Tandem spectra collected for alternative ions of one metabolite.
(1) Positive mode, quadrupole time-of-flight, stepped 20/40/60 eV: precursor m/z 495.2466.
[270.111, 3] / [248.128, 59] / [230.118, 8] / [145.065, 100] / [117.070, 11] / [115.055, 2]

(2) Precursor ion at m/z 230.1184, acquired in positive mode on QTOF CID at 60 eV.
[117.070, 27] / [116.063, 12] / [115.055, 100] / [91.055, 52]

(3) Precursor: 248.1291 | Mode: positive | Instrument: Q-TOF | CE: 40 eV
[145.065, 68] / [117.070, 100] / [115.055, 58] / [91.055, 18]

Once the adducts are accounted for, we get 247.1197 from 495.2466 as [2M+H]+, 247.1217 from 230.1184 as [M+H-H2O]+, 247.1218 from 248.1291 as [M+H]+.
Question: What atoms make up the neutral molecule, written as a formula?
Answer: C14H17NO3
Question: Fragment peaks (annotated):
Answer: from the [2M+H]+ precursor, 248.128 C14H18NO3+, 230.118 C14H16NO2+, 145.065 C10H9O+, 117.070 C9H9+
Question: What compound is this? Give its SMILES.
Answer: CC(CNC(=O)c1cccc2c1CCC2)C(=O)O
